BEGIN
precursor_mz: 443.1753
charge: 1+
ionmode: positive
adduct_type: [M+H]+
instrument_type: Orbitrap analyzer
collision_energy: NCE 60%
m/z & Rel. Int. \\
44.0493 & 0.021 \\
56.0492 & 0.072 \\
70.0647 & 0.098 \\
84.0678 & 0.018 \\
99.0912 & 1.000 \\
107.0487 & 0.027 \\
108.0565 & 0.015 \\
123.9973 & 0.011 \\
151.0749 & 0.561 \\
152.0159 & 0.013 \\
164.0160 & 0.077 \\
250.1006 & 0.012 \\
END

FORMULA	C22H26N4O4S
SMILES	COc1ccc(CNC(=O)N2CCN(Cc3nc(-c4ccco4)cs3)CC2)cc1OC
